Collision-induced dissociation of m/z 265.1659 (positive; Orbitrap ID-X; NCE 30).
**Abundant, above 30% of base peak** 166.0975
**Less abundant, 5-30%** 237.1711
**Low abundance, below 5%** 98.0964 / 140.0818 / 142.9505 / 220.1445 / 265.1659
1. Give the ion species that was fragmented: [M+H]+
2. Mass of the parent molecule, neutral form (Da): 264.1586
3. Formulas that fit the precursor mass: C13H20N4O2 (0.0 ppm), C13H28OS2 (+1.8 ppm), C8H21ClN8 (+3.2 ppm), C10H21FN4O3 (-4.3 ppm)
4. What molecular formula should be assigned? C13H20N4O2
5. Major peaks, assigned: 237.1711 C12H21N4O+; 166.0975 C8H12N3O+; 140.0818 C6H10N3O+
6. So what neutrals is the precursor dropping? CO (carbon monoxide) to 237.1711
7. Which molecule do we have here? 4-(4-methoxy-6-methylpyrimidin-2-yl)-3-propylpiperazin-2-one
8. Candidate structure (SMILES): CCCC1C(=O)NCCN1c1nc(C)cc(OC)n1
